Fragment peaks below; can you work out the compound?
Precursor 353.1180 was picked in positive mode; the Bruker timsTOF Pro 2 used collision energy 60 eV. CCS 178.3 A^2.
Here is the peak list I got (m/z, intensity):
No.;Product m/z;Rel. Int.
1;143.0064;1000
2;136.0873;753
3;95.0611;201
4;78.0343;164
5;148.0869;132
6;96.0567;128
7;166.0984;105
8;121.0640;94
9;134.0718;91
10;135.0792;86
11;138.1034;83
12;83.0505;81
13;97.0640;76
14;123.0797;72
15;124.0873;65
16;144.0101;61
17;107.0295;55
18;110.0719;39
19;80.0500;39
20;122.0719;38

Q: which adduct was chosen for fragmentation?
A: [M+H]+
Q: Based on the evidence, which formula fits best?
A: C16H18ClFN4O2
Q: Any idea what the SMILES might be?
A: Cc1nnc(C2OCCC2CNC(=O)Cc2ccc(F)cc2Cl)[nH]1
